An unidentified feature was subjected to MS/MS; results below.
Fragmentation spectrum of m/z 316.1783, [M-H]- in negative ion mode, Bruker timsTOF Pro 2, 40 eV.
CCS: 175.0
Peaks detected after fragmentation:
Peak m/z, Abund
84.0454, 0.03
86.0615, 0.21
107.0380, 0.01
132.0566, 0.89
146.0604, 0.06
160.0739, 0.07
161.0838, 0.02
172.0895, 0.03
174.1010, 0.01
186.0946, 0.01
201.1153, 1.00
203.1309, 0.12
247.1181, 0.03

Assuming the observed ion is [M-H]-, M is 316.1783 + 1.0073 = 317.1856 Da.
For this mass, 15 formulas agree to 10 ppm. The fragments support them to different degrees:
C16H23N5O2 +1.3 ppm, 100%
C13H24FN5O3 -2.3 ppm, 60%
C14H28N3O3P -3.9 ppm, 60%
Fragment-based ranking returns C16H23N5O2; error = +1.3 ppm, RDBE = 8.
Identify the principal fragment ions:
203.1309 C11H15N4-, loss of C5H7NO2
201.1153 C11H13N4-, loss of C5H9NO2
132.0566 C7H6N3-, loss of C9H16N2O2
86.0615 C4H8NO-, loss of C12H14N4O
84.0454 C4H6NO-, loss of C12H16N4O
Result: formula C16H23N5O2, SMILES CC(C)C(Nc1ccnc2c1cnn2C)C(=O)N1CCOCC1
